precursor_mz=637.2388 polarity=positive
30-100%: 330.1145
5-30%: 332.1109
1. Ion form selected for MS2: [2M+Na]+
2. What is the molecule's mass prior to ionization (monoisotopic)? 307.1242
3. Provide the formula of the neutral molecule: C16H21NO3S
4. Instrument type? Bruker timsTOF Pro 2
5. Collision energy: 60 eV
6. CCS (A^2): 254.9
